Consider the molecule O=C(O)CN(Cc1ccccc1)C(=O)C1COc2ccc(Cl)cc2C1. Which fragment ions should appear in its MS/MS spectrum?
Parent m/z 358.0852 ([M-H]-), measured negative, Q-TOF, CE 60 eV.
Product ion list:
72.009; 10 | 77.039; 7 | 81.022; 52 | 91.056; 36 | 103.055; 8 | 116.052; 22 | 117.070; 6 | 118.066; 30 | 126.996; 23 | 131.037; 26 | 140.003; 16 | 141.012; 14 | 143.051; 11 | 146.060; 14 | 164.072; 100 | 165.013; 8 | 167.027; 90 | 181.042; 97 | 193.007; 12 | 263.095; 5
Ion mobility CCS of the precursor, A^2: 182.9
